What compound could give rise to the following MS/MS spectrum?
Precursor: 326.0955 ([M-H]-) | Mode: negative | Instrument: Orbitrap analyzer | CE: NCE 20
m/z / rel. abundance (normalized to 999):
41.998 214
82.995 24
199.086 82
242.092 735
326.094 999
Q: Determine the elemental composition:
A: C17H17N3O2S
Q: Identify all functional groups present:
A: amide, benzene ring, indole, thiophene
Q: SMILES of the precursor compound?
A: O=C(NCCCNC(=O)c1cccs1)c1cc2ccccc2[nH]1
